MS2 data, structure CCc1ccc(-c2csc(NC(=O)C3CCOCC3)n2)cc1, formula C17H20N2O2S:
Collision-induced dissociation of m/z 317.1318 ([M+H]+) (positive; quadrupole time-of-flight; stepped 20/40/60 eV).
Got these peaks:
85.065 (4, C5H9O+), 91.055 (4, C7H7+), 134.019 (4), 135.027 (13), 146.097 (2), 149.030 (4), 150.037 (2), 176.041 (7, C9H8N2S+), 177.048 (7, C9H9N2S+), 190.056 (5, C10H10N2S+), 205.080 (100, C11H13N2S+), 207.077 (6), 317.133 (53, C17H21N2O2S+)
Ion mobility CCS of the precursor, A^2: 180.0
